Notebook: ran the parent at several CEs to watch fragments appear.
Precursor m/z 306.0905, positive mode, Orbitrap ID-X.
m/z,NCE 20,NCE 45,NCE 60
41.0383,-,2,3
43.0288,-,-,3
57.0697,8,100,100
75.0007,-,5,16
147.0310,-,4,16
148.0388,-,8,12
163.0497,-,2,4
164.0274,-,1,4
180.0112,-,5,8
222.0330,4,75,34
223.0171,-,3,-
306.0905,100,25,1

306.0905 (C14H16N3O3S+) dominates at low energy and 57.0697 (C4H9+) at high energy.
Adduct	[M+H]+
Formula	C14H15N3O3S
Smiles	CC(C)(C)C(=O)Nc1nnc(-c2ccc3c(c2)OCO3)s1
